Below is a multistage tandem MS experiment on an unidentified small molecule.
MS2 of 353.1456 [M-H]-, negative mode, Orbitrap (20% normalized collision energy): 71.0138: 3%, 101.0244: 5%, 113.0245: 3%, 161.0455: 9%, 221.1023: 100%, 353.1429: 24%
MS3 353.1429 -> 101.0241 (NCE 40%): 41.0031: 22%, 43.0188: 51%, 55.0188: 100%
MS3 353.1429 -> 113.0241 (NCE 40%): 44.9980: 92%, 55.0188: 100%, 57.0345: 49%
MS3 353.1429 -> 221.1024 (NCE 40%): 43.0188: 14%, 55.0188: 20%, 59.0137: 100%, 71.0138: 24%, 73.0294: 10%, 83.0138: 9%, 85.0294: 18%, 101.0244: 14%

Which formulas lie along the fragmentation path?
C14H25O10- -(C10H20O7)-> C4H5O3-
C14H25O10- -(C9H20O7)-> C5H5O3-
C14H25O10- -(C5H8O4)-> C9H17O6-
Provide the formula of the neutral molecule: C14H26O10. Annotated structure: CCCOC1OC(CO)C(O)C(O)C1OC1OCC(O)C(O)C1O.
